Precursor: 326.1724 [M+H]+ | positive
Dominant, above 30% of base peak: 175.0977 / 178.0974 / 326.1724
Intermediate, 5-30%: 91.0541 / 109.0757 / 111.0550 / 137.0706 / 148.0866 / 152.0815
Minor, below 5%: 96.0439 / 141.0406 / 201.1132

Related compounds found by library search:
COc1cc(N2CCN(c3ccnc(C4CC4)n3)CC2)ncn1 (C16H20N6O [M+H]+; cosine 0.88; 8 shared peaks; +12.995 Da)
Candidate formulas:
C16H19N7O (0.0 ppm), C14H28ClNO5 (-1.5 ppm), C11H19F4N7 (+4.1 ppm); 17 CHNOPSFCl formulas within 5 ppm
Write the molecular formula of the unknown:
C16H19N7O
Assign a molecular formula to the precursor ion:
C16H20N7O+
Structure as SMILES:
COc1cc(N2CCN(c3ncnc4cc(C)[nH]c34)CC2)ncn1
Which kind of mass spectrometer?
Orbitrap ID-X
Collision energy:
NCE 20/45/60 merged
